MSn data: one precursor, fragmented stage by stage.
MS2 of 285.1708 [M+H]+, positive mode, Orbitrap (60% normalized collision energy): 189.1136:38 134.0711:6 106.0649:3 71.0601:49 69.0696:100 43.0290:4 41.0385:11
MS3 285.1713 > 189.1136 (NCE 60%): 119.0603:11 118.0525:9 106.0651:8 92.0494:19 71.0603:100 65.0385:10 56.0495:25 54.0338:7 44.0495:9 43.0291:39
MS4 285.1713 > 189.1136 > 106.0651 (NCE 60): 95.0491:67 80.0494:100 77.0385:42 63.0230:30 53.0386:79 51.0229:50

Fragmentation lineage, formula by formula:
C16H21N4O+ -(C6H8O)-> C10H13N4+ -(C3H5N3)-> C7H8N+
Formula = C16H20N4O
Smiles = CCc1nc(-c2ccccc2NC(=O)C2CCCC2)n[nH]1
